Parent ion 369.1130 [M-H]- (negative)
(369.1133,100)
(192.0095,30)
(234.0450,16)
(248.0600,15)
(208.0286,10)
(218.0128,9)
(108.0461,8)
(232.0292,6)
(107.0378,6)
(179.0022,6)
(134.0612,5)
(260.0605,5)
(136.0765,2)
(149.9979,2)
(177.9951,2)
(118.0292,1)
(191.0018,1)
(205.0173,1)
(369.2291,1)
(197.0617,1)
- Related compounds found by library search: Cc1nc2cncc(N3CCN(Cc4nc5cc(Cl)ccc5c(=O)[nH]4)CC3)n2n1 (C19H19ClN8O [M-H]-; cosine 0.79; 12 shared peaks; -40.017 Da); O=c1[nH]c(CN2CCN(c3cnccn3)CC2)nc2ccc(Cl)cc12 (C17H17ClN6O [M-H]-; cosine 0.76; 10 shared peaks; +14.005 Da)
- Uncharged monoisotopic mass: 370.1197
- Which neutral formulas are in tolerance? C19H19ClN4O2 (+1.7 ppm), C15H24ClFO7 (+2.2 ppm), C11H23ClF4N4OS (-3.9 ppm), C12H13F3N10O (-6.3 ppm), C10H22ClF3N4O5 (-7.6 ppm); 120 CHNOPSFCl formulas within 10 ppm
- Top-ranked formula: C19H19ClN4O2
- Which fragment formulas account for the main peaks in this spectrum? 248.0600 C12H11ClN3O-; 234.0450 C11H9ClN3O-; 218.0128 C10H5ClN3O-; 208.0286 C9H7ClN3O-; 108.0461 C6H6NO-
- Which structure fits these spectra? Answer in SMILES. O=c1[nH]c(CN2CCN(c3ccccc3O)CC2)nc2cc(Cl)ccc12
- MS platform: Bruker timsTOF Pro 2
- Energy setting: stepped 20/40/60 eV
- CCS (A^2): 191.9
